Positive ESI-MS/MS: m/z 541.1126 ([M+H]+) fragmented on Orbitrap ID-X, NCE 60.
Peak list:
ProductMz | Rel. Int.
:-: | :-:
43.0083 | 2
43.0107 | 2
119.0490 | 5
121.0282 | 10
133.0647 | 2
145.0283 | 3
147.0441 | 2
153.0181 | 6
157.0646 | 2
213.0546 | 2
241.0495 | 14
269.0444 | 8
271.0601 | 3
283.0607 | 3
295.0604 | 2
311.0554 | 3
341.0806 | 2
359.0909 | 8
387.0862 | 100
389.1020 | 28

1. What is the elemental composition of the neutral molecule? C30H20O10
2. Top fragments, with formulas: 389.1020 C23H17O6+; 387.0862 C23H15O6+; 359.0909 C22H15O5+; 241.0495 C14H9O4+; 121.0282 C7H5O2+
3. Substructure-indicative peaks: 153.0181 = flavonoid A-ring RDA ion (1,3A+)
4. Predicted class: Phenylpropanoids and polyketides > Flavonoids > Biflavonoids and polyflavonoids
5. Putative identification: Volkensiflavone
6. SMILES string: c1cc(-c2cc(=O)c3c(O)cc(O)c(C4C(=O)c5c(O)cc(O)cc5OC4c4ccc(O)cc4)c3o2)ccc1O
7. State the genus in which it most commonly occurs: Garcinia
